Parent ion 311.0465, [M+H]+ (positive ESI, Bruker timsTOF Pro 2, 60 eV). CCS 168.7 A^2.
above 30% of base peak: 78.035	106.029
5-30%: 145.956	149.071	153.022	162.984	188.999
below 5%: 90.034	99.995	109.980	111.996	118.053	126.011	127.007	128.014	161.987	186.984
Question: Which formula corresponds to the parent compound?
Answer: C13H12Cl2N4O
Question: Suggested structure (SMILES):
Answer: O=C(NCCNc1ncc(Cl)cc1Cl)c1cccnc1
